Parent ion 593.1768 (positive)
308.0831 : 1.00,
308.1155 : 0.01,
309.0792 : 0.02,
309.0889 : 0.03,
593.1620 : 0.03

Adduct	[2M+Na]+
Formula	C15H15N3OS
Precursor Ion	C30H30N6NaO2S2+
Fragments	308.0831 C15H15N3NaOS+
Instrument	Bruker timsTOF Pro 2
Collision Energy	20 eV
Ccs	260.2
